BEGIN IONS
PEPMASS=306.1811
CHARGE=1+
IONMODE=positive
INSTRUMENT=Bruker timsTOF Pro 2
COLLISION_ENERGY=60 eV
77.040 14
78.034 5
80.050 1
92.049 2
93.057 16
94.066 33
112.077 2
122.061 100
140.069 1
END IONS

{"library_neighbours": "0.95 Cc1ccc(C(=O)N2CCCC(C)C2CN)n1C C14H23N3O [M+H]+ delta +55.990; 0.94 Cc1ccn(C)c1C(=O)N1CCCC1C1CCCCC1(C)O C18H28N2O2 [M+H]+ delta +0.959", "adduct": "[M+H]+", "neutral_mass": "305.1739", "candidate_formulas": "C16H23N3O3 (-0.4 ppm), C9H20FN9O2 (+4.7 ppm), C14H22F3N3O (+7.6 ppm), C14H20FN7 (-8.5 ppm); 16 CHNOPSFCl formulas within 10 ppm", "formula": "C16H23N3O3", "rdbe": "7", "smiles": "O1CCN(C(C)=O)C2CN(C(=O)c3c(C)ccn3C)CCC12"}
